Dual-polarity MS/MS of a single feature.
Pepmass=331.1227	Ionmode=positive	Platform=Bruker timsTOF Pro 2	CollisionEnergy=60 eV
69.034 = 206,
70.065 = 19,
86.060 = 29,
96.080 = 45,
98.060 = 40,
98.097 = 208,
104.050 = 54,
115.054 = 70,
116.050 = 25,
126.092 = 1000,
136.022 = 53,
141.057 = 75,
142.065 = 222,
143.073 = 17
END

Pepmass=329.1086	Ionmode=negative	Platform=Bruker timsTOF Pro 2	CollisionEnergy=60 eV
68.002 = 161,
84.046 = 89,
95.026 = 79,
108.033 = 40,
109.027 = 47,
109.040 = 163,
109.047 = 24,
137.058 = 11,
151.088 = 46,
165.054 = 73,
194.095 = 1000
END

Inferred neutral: 330.1154 from 331.1227 as [M+H]+, 330.1159 from 329.1086 as [M-H]-
{"formula": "C16H18N4O2S", "fragments": "from the [M-H]- precursor, 151.088 C8H11N2O-; 109.040 C5H5N2O-; 108.033 C5H4N2O-; 84.046 C4H6NO-", "smiles": "CCC(C(=O)Nc1nc(-c2ccccc2)ns1)N1CCCC1=O"}
